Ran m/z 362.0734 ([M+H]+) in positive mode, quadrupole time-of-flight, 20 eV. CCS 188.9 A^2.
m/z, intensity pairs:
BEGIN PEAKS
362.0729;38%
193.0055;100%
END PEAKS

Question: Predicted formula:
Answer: C17H16ClN3O2S
Question: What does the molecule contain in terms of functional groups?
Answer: amide; benzene ring; piperazine; thiazole; aryl chloride
Question: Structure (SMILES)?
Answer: O=C(C1=Cc2cc(Cl)ccc2OC1)N1CCN(c2nccs2)CC1
Question: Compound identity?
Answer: 1-(6-chloro-2H-chromene-3-carbonyl)-4-(1,3-thiazol-2-yl)piperazine
